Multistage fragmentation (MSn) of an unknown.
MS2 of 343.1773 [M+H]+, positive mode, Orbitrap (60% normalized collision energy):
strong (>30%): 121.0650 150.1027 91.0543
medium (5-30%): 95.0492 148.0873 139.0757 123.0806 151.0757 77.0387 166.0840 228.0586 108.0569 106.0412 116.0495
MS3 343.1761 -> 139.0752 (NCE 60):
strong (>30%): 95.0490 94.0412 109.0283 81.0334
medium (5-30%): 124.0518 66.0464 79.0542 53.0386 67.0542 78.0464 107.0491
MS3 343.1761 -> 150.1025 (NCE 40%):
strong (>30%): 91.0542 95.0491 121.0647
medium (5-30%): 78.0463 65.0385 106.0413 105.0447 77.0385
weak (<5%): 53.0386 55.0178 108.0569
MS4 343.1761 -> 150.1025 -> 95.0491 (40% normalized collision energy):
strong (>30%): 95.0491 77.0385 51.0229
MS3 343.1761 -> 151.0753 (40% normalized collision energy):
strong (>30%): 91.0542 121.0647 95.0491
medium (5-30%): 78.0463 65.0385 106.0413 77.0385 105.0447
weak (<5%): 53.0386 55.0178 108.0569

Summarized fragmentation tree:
C18H23N4O3+ -(C10H12N4O)-> C8H11O2+
C18H23N4O3+ -(C10H11NO3)-> C8H12N3+
C18H23N4O3+ -(C9H12N4O)-> C9H11O2+
So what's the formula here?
C18H22N4O3
Proposed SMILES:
COc1ccc(OC)c(CNC(=O)c2ccnc(N3CCCC3)n2)c1
What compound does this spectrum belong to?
N-[(2,5-dimethoxyphenyl)methyl]-2-(pyrrolidin-1-yl)pyrimidine-4-carboxamide
